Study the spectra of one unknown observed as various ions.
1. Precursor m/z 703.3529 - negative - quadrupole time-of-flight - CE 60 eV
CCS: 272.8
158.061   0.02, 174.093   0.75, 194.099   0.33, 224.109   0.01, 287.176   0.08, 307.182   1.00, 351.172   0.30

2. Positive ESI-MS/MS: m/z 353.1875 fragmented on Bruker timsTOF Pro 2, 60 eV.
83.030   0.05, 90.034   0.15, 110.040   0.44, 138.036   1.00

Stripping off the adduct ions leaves 352.1801 from 703.3529 as [2M-H]-, 352.1802 from 353.1875 as [M+H]+.
- Give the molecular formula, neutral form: C18H25FN2O4
- Which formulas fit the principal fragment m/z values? from the [M+H]+ precursor, 138.036 C7H5FNO+, 110.040 C6H5FN+, 90.034 C6H4N+
- Structure, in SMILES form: CCC(C)C(NC(=O)c1ccc(NC(=O)CC(C)C)c(F)c1)C(=O)O
